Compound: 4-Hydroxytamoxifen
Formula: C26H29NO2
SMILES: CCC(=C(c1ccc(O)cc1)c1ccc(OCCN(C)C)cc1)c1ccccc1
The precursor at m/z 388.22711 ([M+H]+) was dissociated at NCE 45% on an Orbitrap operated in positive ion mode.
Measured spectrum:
'44.04942': 58 <C2H6N+>
'58.06505': 23 <C3H8N+>
'70.06499': 47 <C4H8N+>
'72.08061': 1000 <C4H10N+>
'129.06996': 28 <C10H9+>
'145.06491': 20 <C10H9O+>
